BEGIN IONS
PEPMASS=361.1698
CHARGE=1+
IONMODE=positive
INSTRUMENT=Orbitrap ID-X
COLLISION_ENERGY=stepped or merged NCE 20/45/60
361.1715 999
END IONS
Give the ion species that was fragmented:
[M+Na]+
Monoisotopic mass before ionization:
338.1806
Formulas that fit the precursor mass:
C18H24F2N2O2 (0.0 ppm), C8H22F4N8O2 (+1.2 ppm), C23H27Cl (+1.3 ppm); 18 CHNOPSFCl formulas within 5 ppm
Top-ranked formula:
C18H24F2N2O2
